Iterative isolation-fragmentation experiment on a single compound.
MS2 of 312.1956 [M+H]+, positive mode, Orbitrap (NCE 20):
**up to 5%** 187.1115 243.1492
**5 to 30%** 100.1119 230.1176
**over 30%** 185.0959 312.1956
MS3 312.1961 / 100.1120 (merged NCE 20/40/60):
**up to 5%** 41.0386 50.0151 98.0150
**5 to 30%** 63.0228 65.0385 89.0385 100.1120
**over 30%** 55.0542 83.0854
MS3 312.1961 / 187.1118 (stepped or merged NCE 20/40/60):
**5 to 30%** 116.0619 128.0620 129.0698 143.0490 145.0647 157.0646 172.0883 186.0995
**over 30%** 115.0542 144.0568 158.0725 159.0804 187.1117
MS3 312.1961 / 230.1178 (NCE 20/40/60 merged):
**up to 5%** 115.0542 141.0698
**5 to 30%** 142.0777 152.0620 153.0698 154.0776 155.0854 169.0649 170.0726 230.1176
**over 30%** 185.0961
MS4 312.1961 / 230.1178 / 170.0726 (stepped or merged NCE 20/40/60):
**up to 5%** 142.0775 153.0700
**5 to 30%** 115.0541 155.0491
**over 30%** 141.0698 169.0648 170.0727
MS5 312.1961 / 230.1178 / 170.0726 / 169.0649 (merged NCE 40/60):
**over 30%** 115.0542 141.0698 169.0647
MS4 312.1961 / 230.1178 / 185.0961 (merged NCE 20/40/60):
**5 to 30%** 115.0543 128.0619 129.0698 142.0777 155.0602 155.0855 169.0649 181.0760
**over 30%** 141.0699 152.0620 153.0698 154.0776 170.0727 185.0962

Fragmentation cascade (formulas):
C20H26NO2+, minus C14H12O2 gives C6H14N+
C20H26NO2+, minus C7H11NO gives C13H15O+
C20H26NO2+, minus C6H10 gives C14H16NO2+, minus C2H6NO gives C12H10O+, minus H gives C12H9O+
C20H26NO2+, minus C6H10 gives C14H16NO2+, minus CH3NO gives C13H13O+
- Suggest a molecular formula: C20H25NO2
- Connectivity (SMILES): COc1ccc2cc(C(C)C(=O)NC3CCCCC3)ccc2c1
